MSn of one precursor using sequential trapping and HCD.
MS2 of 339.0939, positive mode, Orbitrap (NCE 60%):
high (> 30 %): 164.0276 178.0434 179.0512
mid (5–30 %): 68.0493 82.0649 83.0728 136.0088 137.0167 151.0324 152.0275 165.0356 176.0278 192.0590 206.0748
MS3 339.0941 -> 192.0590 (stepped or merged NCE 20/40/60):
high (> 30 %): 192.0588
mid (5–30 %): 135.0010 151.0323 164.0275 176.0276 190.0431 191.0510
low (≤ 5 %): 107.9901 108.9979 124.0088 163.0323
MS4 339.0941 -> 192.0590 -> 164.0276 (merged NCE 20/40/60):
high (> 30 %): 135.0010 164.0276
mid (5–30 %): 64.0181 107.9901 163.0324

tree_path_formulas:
C14H19N4O2S2+ -(C5H9NO2S)-> C9H10N3S+ -(C2H4)-> C7H6N3S+
{"adduct": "[M+H]+", "formula": "C14H18N4O2S2", "smiles": "O=S(=O)(C1CC1)N1CCCN(c2ncnc3sccc23)CC1", "name": "1-(cyclopropanesulfonyl)-4-{thieno[2,3-d]pyrimidin-4-yl}-1,4-diazepane"}
